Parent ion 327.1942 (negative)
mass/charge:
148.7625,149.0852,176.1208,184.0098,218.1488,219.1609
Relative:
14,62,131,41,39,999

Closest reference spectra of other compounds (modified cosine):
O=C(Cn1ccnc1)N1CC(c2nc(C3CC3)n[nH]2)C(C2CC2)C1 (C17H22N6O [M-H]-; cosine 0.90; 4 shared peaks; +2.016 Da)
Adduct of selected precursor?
[M-H]-
Give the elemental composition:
C17H24N6O
Ring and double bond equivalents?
9
Canonical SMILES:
C1(C2CN(C(=O)Cn3cccn3)CC2c2nc(C(C)C)n[nH]2)CC1
Instrument:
Bruker timsTOF Pro 2
Which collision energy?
40 eV
CCS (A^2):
194.8
